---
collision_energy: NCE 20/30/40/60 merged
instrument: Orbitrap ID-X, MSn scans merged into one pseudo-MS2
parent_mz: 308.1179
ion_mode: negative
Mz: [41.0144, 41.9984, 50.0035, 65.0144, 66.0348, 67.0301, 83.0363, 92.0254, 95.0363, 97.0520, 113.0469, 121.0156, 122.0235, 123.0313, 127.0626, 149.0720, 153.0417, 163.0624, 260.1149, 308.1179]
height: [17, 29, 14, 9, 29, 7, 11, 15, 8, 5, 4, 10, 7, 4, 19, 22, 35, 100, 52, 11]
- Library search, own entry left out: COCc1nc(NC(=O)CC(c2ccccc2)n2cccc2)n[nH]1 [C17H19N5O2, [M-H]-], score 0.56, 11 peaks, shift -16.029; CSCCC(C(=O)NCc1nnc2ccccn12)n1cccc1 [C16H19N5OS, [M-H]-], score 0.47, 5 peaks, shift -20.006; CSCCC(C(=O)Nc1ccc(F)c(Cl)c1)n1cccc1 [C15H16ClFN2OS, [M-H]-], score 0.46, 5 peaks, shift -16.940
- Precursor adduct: [M-H]-
- Give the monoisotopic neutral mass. 309.1259
- What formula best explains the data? C13H19N5O2S
- Indicative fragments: 41.9984 = cyanate
- Any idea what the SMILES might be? COCc1nc(NC(=O)C(CCSC)n2cccc2)n[nH]1
